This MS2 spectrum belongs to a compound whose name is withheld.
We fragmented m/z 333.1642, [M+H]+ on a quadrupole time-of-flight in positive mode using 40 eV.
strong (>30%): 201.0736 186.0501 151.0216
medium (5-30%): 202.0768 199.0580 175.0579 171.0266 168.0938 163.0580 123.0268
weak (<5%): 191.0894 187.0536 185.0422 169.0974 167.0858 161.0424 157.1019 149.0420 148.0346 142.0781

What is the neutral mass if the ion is [M+H]+? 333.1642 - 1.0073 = 332.1569 Da.
Even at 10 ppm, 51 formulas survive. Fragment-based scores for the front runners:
C9H26FN6O2PS +2.9 ppm, 58%
C12H23F3N2O5 +3.1 ppm, 67%
C18H24N2O2S +3.2 ppm, 96%
C10H20N8O5 +3.8 ppm, 85%
C8H22F2N8O2S +4.4 ppm, 58%
Taking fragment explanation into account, C18H24N2O2S ranks highest (+3.2 ppm; RDBE 8).
Fragment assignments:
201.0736 C13H13S+, loss of C5H12N2O2
199.0580 C13H11S+, loss of C5H14N2O2
186.0501 C12H10S+, loss of C6H15N2O2
175.0579 C11H11S+, loss of C7H14N2O2
171.0266 C11H7S+, loss of C7H18N2O2
163.0580 C10H11S+, loss of C8H14N2O2
151.0216 C8H7OS+, loss of C10H18N2O
149.0420 C9H9S+, loss of C9H16N2O2
123.0268 C7H7S+, loss of C11H18N2O2
These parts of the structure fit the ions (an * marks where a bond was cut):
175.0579 *c1ccc(SC2CCCC2)c(*)c1
151.0216 *Sc1ccc(C)cc1C(*)=O
123.0268 *Sc1ccc(C)cc1*
Confirmed: Cc1ccc(SC2CCCC2)c(C(=O)N2CCC(C(N)=O)C2)c1 (C18H24N2O2S).
